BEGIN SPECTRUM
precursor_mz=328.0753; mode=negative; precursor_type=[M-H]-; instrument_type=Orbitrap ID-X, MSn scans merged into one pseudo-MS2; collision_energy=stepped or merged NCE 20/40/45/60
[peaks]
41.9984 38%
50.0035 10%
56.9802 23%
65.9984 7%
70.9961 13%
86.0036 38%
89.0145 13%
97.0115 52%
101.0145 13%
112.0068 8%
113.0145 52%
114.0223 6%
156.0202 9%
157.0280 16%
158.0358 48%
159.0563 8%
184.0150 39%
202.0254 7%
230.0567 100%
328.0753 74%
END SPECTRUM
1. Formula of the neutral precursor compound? C16H15N3O3S
2. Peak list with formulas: 230.0567 C11H8N3O3-; 184.0150 C9H2N3O2-; 158.0358 C8H4N3O-; 113.0145 C7HN2-; 97.0115 C5H5S-
3. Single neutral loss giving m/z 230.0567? C5H6S
4. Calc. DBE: 11
5. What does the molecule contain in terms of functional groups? ester, amide, pyridine, thiophene, pyrazole
6. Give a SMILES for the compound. CCOC(=O)c1cnn2ccc(NC(=O)c3cc(C)cs3)cc12
